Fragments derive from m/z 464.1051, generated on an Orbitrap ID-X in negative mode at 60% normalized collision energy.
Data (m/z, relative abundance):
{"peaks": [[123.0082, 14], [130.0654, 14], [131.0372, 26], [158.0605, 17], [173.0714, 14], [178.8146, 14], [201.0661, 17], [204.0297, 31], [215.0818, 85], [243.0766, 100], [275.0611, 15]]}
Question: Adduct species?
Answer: [M+Cl]-
Question: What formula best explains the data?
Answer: C21H23N3O5S
Question: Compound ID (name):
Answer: N-(4-{4-METHOXY-3-[METHYL(4-METHYLPHENYL)SULFAMOYL]PHENYL}-3-METHYL-1,2-OXAZOL-5-YL)ACETAMIDE
Question: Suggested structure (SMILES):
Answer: COc1ccc(-c2c(C)noc2NC(C)=O)cc1S(=O)(=O)N(C)c1ccc(C)cc1
